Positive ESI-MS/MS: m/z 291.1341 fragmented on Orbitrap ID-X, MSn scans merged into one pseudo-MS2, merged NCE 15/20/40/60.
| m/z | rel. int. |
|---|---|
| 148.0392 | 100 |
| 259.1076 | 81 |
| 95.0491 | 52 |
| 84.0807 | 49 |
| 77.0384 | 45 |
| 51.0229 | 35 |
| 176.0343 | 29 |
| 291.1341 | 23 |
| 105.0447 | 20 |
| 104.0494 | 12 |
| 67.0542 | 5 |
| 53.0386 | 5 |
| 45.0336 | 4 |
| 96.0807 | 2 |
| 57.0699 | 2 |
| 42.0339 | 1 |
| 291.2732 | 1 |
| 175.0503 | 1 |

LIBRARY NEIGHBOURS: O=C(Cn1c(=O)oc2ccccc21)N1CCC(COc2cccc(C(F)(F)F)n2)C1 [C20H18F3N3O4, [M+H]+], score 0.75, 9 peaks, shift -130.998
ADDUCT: [M+H-H2O]+
FORMULA: C15H20N2O5
SMILES: COCCC(C)(O)CNC(=O)Cn1c(=O)oc2ccccc21
